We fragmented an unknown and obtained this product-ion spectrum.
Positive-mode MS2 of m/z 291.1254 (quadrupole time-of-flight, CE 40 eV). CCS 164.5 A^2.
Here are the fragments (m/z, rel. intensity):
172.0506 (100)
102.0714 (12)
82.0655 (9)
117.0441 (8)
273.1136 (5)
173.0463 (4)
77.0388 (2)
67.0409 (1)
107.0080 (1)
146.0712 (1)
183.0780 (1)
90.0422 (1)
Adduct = [M+H]+
Formula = C14H15FN4O2
Name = [(2S,4S)-4-fluoro-1-(1-phenyl-1H-1,2,4-triazole-3-carbonyl)pyrrolidin-2-yl]methanol
Smiles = O=C(c1ncn(-c2ccccc2)n1)N1CC(F)CC1CO
